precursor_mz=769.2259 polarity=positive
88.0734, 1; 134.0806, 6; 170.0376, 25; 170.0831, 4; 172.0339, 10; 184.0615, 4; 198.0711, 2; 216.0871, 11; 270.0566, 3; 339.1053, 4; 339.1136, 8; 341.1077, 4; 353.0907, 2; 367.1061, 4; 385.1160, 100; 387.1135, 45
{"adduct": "[2M+H]+", "neutral_mass": "384.1088", "formula": "C17H21ClN2O6", "rdbe": "8", "groups": "carboxylic acid, amide, lactam, methoxy, benzene ring, aryl chloride", "smiles": "COCC(C)(NC(=O)C1CC(=O)N(c2cc(Cl)ccc2OC)C1)C(=O)O", "instrument": "Bruker timsTOF Pro 2", "collision_energy": "40 eV", "ccs": "263.3"}
